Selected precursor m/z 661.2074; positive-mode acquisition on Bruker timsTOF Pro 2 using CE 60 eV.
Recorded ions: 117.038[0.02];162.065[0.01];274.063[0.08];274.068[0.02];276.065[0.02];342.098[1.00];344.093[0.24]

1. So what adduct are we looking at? [2M+Na]+
2. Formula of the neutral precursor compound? C16H18ClN3O2
3. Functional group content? amide, benzene ring, pyrazole, aryl chloride
4. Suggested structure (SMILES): O=C(CCn1cccn1)NC1CCCOc2cc(Cl)ccc21
